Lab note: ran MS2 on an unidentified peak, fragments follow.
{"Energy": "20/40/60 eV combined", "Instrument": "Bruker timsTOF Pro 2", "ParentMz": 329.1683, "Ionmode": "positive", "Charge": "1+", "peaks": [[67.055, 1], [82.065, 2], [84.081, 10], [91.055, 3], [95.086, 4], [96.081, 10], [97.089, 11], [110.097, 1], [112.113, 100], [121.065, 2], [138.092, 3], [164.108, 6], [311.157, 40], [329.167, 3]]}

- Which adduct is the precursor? [M+H]+
- Which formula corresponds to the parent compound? C16H22F2N2O3
- Structure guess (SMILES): CC(C)(O)C1CCCN1C(=O)NCCOc1ccc(F)cc1F
